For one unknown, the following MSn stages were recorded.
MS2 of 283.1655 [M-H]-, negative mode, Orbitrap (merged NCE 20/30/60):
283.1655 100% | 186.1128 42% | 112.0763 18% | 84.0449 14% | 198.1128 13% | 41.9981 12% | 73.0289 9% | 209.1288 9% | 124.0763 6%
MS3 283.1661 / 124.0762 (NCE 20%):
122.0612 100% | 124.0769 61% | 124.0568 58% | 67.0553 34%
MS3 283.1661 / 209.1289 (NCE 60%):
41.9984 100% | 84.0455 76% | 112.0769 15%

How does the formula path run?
C14H23N2O4-, minus C7H13NO3 gives C7H10NO-
C14H23N2O4-, minus C3H6O2 gives C11H17N2O2-
Molecular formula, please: C14H24N2O4
What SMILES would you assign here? CC(O)(CO)CNC(=O)C1CCCN(C(=O)C2CC2)C1
